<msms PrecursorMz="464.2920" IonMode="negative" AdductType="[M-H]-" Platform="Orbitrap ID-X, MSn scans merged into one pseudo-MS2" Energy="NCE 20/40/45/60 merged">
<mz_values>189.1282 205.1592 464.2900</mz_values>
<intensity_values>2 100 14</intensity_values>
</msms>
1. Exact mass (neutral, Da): 465.2991
2. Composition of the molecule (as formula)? C28H39N3O3
3. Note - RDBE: 11
4. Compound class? Organic oxygen compounds > Organooxygen compounds > Carbonyl compounds
5. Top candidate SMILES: Cc1cc2nc(NCCCO)n(CC(=O)c3cc(C(C)(C)C)c(O)c(C(C)(C)C)c3)c2cc1C
